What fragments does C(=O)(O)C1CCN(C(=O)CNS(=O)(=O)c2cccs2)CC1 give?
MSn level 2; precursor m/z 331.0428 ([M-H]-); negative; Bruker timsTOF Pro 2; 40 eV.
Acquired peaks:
[77.9645]=3,[82.9956]=100,[128.0725]=3,[146.9587]=39,[161.9680]=12,[183.0785]=3,[287.0562]=2
CCS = 178.5
